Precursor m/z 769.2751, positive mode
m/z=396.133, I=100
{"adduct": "[2M+Na]+", "neutral_mass": "373.1426", "formula": "C22H19N3O3", "instrument": "Bruker timsTOF Pro 2", "collision_energy": "20/40/60 eV combined", "ccs": "285.3"}
